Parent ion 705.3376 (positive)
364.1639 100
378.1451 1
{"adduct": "[2M+Na]+", "neutral_mass": "341.1739", "formula": "C19H23N3O3", "instrument": "Bruker timsTOF Pro 2", "collision_energy": "20 eV", "ccs": "262.2"}
